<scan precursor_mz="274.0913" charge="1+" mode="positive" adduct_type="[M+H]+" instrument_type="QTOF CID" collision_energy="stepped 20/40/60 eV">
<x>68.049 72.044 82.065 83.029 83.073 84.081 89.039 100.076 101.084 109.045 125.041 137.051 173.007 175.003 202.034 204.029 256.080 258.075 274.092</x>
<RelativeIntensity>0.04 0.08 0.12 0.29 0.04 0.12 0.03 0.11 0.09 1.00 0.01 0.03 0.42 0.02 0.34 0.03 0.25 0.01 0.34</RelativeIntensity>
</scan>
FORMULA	C12H16FNO3S
SMILES	Cc1cc(F)ccc1S(=O)(=O)N1CCC(O)CC1
NAME	1-(4-fluoro-2-methylbenzenesulfonyl)piperidin-4-ol
